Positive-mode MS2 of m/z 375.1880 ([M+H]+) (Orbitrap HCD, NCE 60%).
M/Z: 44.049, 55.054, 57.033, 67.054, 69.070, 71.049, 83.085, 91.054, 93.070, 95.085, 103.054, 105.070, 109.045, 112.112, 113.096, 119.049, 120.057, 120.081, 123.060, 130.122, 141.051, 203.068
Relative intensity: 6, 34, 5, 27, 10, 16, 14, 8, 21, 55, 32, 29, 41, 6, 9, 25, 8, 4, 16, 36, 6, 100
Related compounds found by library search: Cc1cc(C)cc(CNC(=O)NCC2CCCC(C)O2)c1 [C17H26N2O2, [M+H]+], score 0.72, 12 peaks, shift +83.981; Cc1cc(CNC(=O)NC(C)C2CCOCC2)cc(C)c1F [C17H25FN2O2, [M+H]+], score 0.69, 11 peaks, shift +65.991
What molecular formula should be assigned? C18H25F3N2O3
Q: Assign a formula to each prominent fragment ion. 203.068 C10H10F3O+, 130.122 C7H16NO+, 103.054 C8H7+, 95.085 C7H11+, 55.054 C4H7+
Structure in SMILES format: CC(CC1CCOC1)NC(=O)NCc1ccc(COCC(F)(F)F)cc1
